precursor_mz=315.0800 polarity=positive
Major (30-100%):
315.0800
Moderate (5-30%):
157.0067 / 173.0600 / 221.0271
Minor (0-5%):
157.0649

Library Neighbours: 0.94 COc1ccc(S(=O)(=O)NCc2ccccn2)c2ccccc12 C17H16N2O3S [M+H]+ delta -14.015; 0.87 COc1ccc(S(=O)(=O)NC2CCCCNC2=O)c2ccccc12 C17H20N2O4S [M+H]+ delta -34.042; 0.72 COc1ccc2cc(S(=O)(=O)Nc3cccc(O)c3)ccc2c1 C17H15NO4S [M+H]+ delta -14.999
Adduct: [M+H]+
Candidate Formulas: C10H13F3N2O6 (+0.5 ppm), C16H14N2O3S (+0.7 ppm), C11H17F3N2OS2 (-2.3 ppm), C12H18F3O2PS (+3.2 ppm); 35 CHNOPSFCl formulas within 5 ppm
Formula: C16H14N2O3S
Fragments: 221.0271 C11H9O3S+; 157.0067 C5H5N2O2S+
Smiles: COc1ccc(S(=O)(=O)Nc2ccncc2)c2ccccc12
Instrument: Orbitrap ID-X
Collision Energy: 20% (normalized)
